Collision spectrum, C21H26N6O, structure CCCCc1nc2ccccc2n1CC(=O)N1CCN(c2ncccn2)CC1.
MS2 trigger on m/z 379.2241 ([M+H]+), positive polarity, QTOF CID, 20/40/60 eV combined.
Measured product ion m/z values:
strong (30-100%):
379.225 [C21H27N6O+]
medium (5-30%):
215.118 [C13H15N2O+],148.087 [C8H10N3+],163.098 [C8H11N4+],187.124 [C12H15N2+],122.072 [C6H8N3+],177.114 [C9H13N4+],132.068 [C8H8N2+],131.061 [C8H7N2+],145.077 [C9H9N2+],96.056 [C4H6N3+]
weak (0-5%):
173.108 [C11H13N2+],108.056 [C5H6N3+],136.087 [C7H10N3+],134.072 [C7H8N3+],162.090,159.092 [C10H11N2+],120.056 [C6H6N3+]
CCS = 199.7
